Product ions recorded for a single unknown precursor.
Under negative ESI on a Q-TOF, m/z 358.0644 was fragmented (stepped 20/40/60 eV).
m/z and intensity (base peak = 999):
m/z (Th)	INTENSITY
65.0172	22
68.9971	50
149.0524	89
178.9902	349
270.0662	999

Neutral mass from [M-H]-: 358.0644 + 1.0073 = 359.0717 Da.
Taking C15H13F4N3OS from the 122 candidates at 10 ppm (+0.4 ppm error, RDBE 9).
MS2 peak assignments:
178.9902 C5H2F3N2S-, loss of C10H10FNO
68.9971 CF3-, loss of C14H12FN3OS
Rough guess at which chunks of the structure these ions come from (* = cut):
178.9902 *Sc1nccc(C(F)(F)F)n1
68.9971 *C(F)(F)F
Structure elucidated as FC(F)(F)c1ccnc(SC(C)C(=O)Nc2ccc(C)c(F)c2)n1; its formula is C15H13F4N3OS.
Isomers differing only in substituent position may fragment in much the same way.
